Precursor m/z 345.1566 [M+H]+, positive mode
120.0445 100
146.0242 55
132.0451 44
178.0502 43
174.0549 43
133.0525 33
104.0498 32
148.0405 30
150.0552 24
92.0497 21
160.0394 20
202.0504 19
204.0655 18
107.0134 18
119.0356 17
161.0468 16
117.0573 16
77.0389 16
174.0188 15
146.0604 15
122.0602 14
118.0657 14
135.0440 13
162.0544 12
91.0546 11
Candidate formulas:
C11H26Cl2N6O2 (-0.3 ppm), C9H22ClFN8O3 (+1.7 ppm), C17H20N4O4 (+2.5 ppm), C16H24O8 (+6.4 ppm); 60 CHNOPSFCl formulas within 10 ppm
Formula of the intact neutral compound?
C17H20N4O4
Looking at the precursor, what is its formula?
C17H21N4O4+
Can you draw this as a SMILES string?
CCC1CN(C(=O)c2cn(-c3ccc4c(c3)OCCO4)nn2)CCO1
Instrument:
Bruker timsTOF Pro 2
CE:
60 eV
Collision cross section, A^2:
268.6
